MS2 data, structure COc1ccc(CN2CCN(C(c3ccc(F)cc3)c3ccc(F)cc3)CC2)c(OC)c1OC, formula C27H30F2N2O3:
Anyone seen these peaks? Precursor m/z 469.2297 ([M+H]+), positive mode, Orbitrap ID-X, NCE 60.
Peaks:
91.0541:5% <C7H7+>; 136.0520:19% <C8H8O2+>; 151.0392:4% <C8H7O3+>; 166.0627:100% <C9H10O3+>; 181.0864:18% <C10H13O3+>; 183.0609:18% <C13H8F+>; 201.0516:4% <C13H7F2+>; 203.0673:36% <C13H9F2+>
